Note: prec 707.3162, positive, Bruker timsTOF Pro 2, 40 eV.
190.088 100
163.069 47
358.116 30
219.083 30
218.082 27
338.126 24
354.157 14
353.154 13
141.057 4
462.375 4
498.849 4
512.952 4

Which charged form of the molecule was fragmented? [2M+H]+. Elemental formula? C20H20FN3O2.
